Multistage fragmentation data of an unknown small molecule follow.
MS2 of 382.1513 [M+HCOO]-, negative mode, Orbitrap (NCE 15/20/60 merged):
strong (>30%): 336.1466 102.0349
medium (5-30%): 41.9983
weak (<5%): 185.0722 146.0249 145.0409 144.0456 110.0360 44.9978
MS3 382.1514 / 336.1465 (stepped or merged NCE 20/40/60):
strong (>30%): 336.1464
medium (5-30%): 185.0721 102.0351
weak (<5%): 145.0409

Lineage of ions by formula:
C19H20N5O4-, minus CH2O2 gives C18H18N5O2-
Question: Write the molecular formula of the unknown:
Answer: C18H19N5O2
Question: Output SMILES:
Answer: CCOc1nccnc1N1CCC(NC(=O)c2ccc(C#N)cc2)C1
Question: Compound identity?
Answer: 4-CYANO-N-[1-(3-ETHOXYPYRAZIN-2-YL)PYRROLIDIN-3-YL]BENZAMIDE
